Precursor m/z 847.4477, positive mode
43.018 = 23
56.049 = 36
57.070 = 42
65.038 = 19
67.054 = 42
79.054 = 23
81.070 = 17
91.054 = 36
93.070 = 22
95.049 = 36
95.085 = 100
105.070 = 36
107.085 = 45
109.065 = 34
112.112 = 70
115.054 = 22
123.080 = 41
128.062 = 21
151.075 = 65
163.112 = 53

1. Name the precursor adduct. [M+H]+
2. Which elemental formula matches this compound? C46H62N4O11
3. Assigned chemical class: Phenylpropanoids and polyketides / Macrolactams
4. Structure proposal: CC(=O)OC1C(C)C(OC)C=COC2(C)Oc3c(C)c(O)c4c(O)c(c5c(c4c3C2=O)=NC2(CCN(CC(C)C)CC2)N=5)NC(=O)C(C)=CC=CC(C)C(O)C(C)C(O)C1C
5. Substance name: rifabutin
6. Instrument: Orbitrap ID-X, MSn scans merged into one pseudo-MS2
7. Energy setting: merged NCE 20/30/40/60
